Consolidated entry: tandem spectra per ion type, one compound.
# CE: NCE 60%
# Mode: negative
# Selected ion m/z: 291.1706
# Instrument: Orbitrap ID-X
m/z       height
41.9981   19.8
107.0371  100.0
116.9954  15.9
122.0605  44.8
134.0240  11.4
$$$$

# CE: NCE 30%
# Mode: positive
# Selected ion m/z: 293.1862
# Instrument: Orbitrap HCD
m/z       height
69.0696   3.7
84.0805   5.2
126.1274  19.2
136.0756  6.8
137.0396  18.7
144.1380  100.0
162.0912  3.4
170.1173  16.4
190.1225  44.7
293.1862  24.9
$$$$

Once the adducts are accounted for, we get 292.1779 from 291.1706 as [M-H]-, 292.1789 from 293.1862 as [M+H]+.
1. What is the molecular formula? C16H24N2O3
2. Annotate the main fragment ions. from the [M+H]+ precursor, 170.1173 C9H16NO2+; 144.1380 C8H18NO+; 136.0756 C8H10NO+; 126.1274 C8H16N+; 84.0805 C5H10N+
3. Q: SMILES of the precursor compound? CCC1(CO)CCN(C(=O)Nc2cccc(OC)c2)CC1
